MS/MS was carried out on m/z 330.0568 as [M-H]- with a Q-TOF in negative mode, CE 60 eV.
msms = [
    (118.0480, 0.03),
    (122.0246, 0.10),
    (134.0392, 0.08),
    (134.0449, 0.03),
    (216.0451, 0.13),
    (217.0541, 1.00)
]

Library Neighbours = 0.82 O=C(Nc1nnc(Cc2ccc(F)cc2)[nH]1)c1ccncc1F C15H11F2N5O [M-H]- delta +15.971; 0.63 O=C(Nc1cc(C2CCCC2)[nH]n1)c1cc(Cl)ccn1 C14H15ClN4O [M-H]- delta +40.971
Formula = C15H11ClFN5O
Smiles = c1(C(=O)Nc2n[nH]c(Cc3cccc(F)c3)n2)ccncc1Cl
